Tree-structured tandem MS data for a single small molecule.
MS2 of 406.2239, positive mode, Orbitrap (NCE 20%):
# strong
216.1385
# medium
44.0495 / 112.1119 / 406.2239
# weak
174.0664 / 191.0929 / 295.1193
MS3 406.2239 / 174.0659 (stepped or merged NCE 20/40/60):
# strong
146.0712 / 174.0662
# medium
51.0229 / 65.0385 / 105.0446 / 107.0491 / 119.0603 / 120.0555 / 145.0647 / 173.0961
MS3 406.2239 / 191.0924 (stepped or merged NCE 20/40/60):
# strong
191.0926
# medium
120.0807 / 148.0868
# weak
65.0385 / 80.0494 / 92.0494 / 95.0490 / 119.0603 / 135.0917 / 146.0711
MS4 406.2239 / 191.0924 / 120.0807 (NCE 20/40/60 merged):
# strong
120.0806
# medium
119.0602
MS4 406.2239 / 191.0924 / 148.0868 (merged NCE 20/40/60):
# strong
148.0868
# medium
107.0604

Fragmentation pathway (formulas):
C23H28N5O2+, minus C14H20N2O gives C9H8N3O+
C23H28N5O2+, minus C14H17NO gives C9H11N4O+, minus CHN3O gives C8H10N+
C23H28N5O2+, minus C14H17NO gives C9H11N4O+, minus CHNO gives C8H10N3+
adduct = [M+H]+
formula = C23H27N5O2
smiles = Cc1cc(C(=O)NC2CC3(CCN(C)CC3)Oc3ccccc32)c2c(C)[nH]nc2n1
